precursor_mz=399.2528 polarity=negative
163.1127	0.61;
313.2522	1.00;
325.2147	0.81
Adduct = [M-H]-
Neutral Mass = 400.2614
Formula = C25H36O4
Precursor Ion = C25H35O4-
Fragments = 325.2147 C22H29O2-, 313.2522 C22H33O-, 163.1127 C11H15O-
Class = Steroids and steroid derivatives / Steroid acids
Np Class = Terpenoids / Triterpenoids
Smiles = CC(C(=O)O)C1CCC2(C)C3C(=O)C=C4C(CCC(=O)C4(C)C)C3(C)CCC12C
Reported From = Momordica charantia
Instrument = Orbitrap ID-X
Collision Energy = 60% (normalized)
